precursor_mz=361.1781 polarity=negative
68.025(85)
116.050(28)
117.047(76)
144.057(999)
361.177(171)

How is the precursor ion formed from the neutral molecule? [M-H]-. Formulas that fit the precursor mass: C20H22N6O (-0.4 ppm), C10H28F2N8S2 (+2.0 ppm), C17H26N6OS (-9.7 ppm); 53 CHNOPSFCl formulas within 10 ppm. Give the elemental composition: C20H22N6O. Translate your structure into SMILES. CN1CCN(c2ccccc2NC(=O)c2ccc(-n3cncn3)cc2)CC1. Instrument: Bruker timsTOF Pro 2. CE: 40 eV. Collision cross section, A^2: 193.1.
